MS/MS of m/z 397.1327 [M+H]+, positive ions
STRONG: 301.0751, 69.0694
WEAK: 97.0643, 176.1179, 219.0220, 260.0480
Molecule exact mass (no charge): 396.1256. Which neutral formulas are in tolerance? C20H20N4O3S (-0.5 ppm), C17H18F2N4O5 (+2.3 ppm), C18H25N2O4PS (-4.6 ppm); 79 CHNOPSFCl formulas within 5 ppm. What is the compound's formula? C20H20N4O3S. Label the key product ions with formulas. 301.0751 C14H13N4O2S+, 97.0643 C6H9O+, 69.0694 C5H9+. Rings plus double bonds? 13. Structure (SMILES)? Cc1cc(NC(=O)C2CCCC2)n(-c2nc(-c3ccc4c(c3)OCO4)cs2)n1. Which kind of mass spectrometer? Orbitrap ID-X. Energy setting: NCE 30%.
